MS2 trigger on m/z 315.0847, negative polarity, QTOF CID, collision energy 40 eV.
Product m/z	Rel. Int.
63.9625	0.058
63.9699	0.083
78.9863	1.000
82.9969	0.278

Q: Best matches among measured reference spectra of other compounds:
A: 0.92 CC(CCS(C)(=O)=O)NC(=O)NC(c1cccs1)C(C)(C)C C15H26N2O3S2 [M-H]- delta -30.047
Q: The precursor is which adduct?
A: [M-H]-
Q: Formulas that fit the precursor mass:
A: C13H20N2O3S2 (+1.4 ppm), C11H11F3N6O2 (+7.7 ppm), C11H19F3N2OS2 (+9.1 ppm); 63 CHNOPSFCl formulas within 10 ppm
Q: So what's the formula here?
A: C13H20N2O3S2
Q: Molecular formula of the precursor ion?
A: C13H19N2O3S2-
Q: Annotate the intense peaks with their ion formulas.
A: 82.9969 C4H3S-, 78.9863 CH3O2S-, 63.9625 O2S-
Q: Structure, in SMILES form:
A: CS(=O)(=O)C1CCCN(C(=O)NCc2cccs2)CC1
Q: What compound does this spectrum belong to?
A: 4-methanesulfonyl-N-[(thiophen-2-yl)methyl]azepane-1-carboxamide
